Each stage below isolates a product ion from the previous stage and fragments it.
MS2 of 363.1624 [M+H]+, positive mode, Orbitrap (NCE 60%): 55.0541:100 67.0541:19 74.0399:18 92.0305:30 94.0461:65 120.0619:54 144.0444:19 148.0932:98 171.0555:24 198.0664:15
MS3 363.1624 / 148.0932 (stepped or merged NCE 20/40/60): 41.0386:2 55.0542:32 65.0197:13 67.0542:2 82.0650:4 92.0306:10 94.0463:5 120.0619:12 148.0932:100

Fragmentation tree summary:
C18H21F2N4O2+, minus C11H9N3O2 gives C7H12F2N+
Molecular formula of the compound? C18H20F2N4O2. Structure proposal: N1(CC(F)F)CCC(NC(=O)c2cnc(Oc3ccccc3)cn2)CC1.
